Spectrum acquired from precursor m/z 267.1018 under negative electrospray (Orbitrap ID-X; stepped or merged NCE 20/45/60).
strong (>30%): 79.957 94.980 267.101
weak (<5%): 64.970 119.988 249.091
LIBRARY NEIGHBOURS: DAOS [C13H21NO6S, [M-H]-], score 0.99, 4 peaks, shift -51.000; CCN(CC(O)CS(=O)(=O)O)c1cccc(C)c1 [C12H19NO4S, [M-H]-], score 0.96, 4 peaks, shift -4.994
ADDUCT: [M-H]-
CANDIDATE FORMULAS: C9H20N2O5S (-0.8 ppm), C12H16F4O2 (+1.6 ppm), C8H18FN4O3P (-3.7 ppm), C10H21FN2OS2 (+4.3 ppm); 13 CHNOPSFCl formulas within 5 ppm
FORMULA: C9H20N2O5S
FRAGMENTS: 94.980 CH3O3S-; 79.957 O3S-
DIAGNOSTIC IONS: 79.957 = SO3 radical anion
CLASS: Organoheterocyclic compounds > Diazinanes > Piperazines
SMILES: O=S(=O)(O)CC(O)CN1CCN(CCO)CC1
NAME: HEPPSO
